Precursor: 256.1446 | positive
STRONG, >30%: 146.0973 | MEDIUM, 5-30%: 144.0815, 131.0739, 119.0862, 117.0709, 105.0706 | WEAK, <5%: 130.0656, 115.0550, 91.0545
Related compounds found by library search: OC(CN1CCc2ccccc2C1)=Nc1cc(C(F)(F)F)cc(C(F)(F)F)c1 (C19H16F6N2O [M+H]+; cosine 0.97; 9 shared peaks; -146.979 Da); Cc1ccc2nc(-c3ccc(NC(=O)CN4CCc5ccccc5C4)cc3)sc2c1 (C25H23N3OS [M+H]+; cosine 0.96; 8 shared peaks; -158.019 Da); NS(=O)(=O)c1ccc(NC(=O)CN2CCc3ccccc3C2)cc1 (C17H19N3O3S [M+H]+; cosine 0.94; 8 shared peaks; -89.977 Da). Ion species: [M+H]+. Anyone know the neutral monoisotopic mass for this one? 255.1372. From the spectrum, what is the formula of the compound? C15H17N3O. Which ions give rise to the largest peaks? 146.0973 C10H12N+; 131.0739 C9H9N+; 119.0862 C9H11+; 117.0709 C9H9+; 105.0706 C8H9+. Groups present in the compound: tertiary amine, benzene ring. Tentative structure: o1c(CN2CCc3ccccc3C2)nnc1C1CC1. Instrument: Bruker timsTOF Pro 2. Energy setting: 40 eV. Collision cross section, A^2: 163.2.
